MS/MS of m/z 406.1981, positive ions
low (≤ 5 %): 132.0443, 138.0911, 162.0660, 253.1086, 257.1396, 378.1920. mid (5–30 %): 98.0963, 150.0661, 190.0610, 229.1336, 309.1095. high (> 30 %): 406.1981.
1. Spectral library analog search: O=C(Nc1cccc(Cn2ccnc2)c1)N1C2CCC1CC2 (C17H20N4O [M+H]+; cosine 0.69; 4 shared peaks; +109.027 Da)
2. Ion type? [M+H]+
3. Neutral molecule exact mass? 405.1913
4. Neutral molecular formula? C21H23N7O2
5. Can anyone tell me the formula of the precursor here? C21H24N7O2+
6. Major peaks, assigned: 150.0661 C7H8N3O+, 98.0963 C6H12N+
7. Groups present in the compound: amide; benzene ring; piperidine; imidazole
8. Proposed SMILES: C(C(=O)N1CCC(COc2ccc3nc(C)cn3n2)CC1)n1nnc2ccccc21
9. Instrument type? Orbitrap ID-X
10. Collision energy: 20% (normalized)
